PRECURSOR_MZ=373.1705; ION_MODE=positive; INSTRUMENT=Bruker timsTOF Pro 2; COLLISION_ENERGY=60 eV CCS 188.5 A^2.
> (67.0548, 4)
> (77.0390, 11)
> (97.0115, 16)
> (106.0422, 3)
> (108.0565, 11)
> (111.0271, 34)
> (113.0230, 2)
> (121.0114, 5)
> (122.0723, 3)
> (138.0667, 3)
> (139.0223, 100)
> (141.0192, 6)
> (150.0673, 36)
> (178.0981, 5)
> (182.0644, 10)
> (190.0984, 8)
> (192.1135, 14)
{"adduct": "[M+H]+", "formula": "C19H24N4O2S", "smiles": "CCc1ccsc1C(=O)N1CCOC(c2ccnc(N3CCCC3)n2)C1"}
